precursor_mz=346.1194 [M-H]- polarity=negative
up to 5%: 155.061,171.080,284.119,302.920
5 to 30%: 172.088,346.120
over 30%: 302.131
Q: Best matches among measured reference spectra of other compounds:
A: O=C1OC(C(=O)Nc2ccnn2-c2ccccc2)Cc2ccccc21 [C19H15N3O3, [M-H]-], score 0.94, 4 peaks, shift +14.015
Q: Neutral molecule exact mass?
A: 347.1270
Q: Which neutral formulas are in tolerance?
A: C20H17N3O3 (-0.9 ppm), C15H18ClN7O (+1.6 ppm), C19H22ClNO3 (-6.2 ppm); 76 CHNOPSFCl formulas within 10 ppm
Q: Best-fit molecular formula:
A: C20H17N3O3
Q: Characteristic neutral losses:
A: CO2 (carbon dioxide) to 302.131
Q: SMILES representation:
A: Cc1ccccc1-n1nccc1NC(=O)C1Cc2ccccc2C(=O)O1
Q: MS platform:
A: Bruker timsTOF Pro 2
Q: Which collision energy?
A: 20/40/60 eV combined
Q: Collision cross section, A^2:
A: 176.2
